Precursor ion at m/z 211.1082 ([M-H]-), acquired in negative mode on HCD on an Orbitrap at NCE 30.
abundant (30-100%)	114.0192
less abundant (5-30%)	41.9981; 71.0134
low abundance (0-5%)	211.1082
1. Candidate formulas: C5H17ClN6O (+1.1 ppm), C8H18F2N2S (-1.9 ppm), C10H16N2O3 (-2.9 ppm)
2. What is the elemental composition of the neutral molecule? C10H16N2O3
3. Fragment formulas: 114.0192 C4H4NO3-, 71.0134 C3H3O2-, 41.9981 CNO-
4. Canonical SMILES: N1(C(=O)NC(C)C(=O)O)CC2CCC1C2
